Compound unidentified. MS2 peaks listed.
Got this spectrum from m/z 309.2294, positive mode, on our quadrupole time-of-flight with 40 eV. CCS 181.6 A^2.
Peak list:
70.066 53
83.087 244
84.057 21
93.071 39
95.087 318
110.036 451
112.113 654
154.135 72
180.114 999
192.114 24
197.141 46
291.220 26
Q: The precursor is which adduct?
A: [M+H]+
Q: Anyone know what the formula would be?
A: C16H28N4O2
Q: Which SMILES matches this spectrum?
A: CC(C)CCn1ccc(NC(=O)N2CCCC(C)(O)CC2)n1
